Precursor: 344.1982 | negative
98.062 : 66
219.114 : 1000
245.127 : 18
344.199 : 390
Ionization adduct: [M-H]-. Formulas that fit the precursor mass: C19H27N3O3 (+0.7 ppm), C14H30F3N3OS (-2.0 ppm), C13H28N7O2P (+3.7 ppm), C16H31N3O3S (-9.1 ppm); 27 CHNOPSFCl formulas within 10 ppm. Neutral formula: C19H27N3O3. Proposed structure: Cc1ccc(CCC(=O)NCC(=O)N2CC(C(N)=O)CCC2C)cc1. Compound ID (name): 6-methyl-1-{2-[3-(4-methylphenyl)propanamido]acetyl}piperidine-3-carboxamide. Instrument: Bruker timsTOF Pro 2. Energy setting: 20 eV. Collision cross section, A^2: 185.1.
